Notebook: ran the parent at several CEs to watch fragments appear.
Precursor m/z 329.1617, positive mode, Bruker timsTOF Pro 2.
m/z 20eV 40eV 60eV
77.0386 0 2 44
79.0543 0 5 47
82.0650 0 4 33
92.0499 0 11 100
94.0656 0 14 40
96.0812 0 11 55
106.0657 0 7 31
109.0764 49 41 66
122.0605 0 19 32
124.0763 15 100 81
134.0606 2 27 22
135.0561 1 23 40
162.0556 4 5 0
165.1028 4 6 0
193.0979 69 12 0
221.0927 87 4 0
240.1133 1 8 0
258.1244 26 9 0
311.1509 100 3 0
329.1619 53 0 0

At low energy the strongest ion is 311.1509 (C17H19N4O2+), but at high energy 92.0499 (C6H6N+) outgrows it.
Precursor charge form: [M+H]+
Give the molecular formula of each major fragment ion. 311.1509 C17H19N4O2+, 221.0927 C11H13N2O3+, 193.0979 C10H13N2O2+, 135.0561 C7H7N2O+, 134.0606 C8H8NO+, 124.0763 C7H10NO+, 122.0605 C7H8NO+, 109.0764 C6H9N2+
MolecularFormula: C17H20N4O3
Library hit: 2-[N-methyl-1-(4,5,6,7-tetrahydro-1,2-benzoxazol-3-yl)formamido]-N-(6-methylpyridin-2-yl)acetamide
Elucidated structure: Cc1cccc(NC(=O)CN(C)C(=O)c2noc3c2CCCC3)n1
